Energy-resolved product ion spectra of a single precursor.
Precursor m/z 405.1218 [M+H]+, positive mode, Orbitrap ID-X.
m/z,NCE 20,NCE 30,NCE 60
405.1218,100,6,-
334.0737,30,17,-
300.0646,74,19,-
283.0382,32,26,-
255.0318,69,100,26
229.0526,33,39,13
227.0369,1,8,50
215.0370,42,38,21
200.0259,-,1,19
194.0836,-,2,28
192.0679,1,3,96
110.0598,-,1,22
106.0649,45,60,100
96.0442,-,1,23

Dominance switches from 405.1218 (C21H18ClN6O+) to 106.0649 (C7H8N+) across the collision energy range.
formula	C21H17ClN6O
smiles	c1(C(=O)NC(C)c2cccnc2)nnn(-c2ccccc2Cl)c1-c1ccccn1
